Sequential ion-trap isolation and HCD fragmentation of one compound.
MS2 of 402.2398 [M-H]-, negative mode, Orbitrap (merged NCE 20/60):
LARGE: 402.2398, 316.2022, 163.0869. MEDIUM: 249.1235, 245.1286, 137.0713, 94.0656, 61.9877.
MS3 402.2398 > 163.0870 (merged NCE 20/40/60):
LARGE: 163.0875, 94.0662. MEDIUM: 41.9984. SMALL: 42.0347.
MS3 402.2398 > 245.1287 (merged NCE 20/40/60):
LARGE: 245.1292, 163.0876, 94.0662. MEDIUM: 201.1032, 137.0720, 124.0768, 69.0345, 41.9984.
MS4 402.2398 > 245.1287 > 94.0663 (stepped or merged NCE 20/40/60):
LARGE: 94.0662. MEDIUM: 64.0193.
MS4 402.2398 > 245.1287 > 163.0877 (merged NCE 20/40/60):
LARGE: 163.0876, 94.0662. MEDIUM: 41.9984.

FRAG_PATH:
C22H32N3O4- -(C13H21NO3)-> C9H11N2O-
C22H32N3O4- -(C8H15NO2)-> C14H17N2O2- -(C8H9NO2)-> C6H8N-
C22H32N3O4- -(C8H15NO2)-> C14H17N2O2- -(C5H6O)-> C9H11N2O-
Give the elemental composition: C22H33N3O4
Report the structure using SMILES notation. Cc1[nH]c(C(=O)N2CCC(CC(=O)N3CCCC3)CC2)c(C)c1C(=O)OC(C)C
Putative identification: PROPAN-2-YL 2,4-DIMETHYL-5-{4-[2-OXO-2-(PYRROLIDIN-1-YL)ETHYL]PIPERIDINE-1-CARBONYL}-1H-PYRROLE-3-CARBOXYLATE
